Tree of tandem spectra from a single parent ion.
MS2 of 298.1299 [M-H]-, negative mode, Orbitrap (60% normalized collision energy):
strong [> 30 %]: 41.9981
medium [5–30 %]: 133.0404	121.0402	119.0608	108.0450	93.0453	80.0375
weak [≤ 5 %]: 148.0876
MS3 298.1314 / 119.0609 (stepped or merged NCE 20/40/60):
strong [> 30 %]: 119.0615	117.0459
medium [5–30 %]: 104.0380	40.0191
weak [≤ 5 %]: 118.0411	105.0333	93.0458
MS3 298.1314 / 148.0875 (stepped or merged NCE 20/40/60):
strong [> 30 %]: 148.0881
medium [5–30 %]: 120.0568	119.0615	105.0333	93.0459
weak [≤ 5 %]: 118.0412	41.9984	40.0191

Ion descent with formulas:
C15H16N5O2-, minus C8H9N3O2 gives C7H7N2-
C15H16N5O2-, minus C7H6N2O2 gives C8H10N3-
FORMULA: C15H17N5O2
SMILES: NC(=O)c1ccc(C(=O)N2CCCC(c3ncc[nH]3)C2)cn1
